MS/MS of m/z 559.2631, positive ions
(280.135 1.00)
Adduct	[2M+H]+
Formula	C15H18FNO3
Precursor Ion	C30H37F2N2O6+
Fragments	280.135 C15H19FNO3+
Instrument	Bruker timsTOF Pro 2
Collision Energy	20 eV
Ccs	221.5
